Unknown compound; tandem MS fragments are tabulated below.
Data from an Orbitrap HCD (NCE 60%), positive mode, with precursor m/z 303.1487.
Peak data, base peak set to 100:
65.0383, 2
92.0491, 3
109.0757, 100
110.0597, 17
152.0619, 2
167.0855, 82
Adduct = [M+H]+
Neutral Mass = 302.1419
Precursor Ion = C20H19N2O+
Fragments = 167.0855 C13H11+, 109.0757 C6H9N2+, 92.0491 C6H6N+
Formula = C20H18N2O
Rdbe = 13
Groups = amide; benzene ring; pyridine
Smiles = Cc1ccc(NC(=O)Cc2ccc(-c3ccccc3)cc2)nc1
